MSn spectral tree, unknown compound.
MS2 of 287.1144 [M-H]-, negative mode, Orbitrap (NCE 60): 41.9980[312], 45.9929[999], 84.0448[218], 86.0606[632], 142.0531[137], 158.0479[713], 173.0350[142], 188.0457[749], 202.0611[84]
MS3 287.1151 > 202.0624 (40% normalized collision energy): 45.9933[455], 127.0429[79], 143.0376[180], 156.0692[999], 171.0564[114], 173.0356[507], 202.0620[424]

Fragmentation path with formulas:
C14H15N4O3- -(C4H7NO)-> C10H8N3O2-
formula: C14H16N4O3
smiles: NC(=O)C(C)(C)CNc1ccnc2c([N+](=O)[O-])cccc12
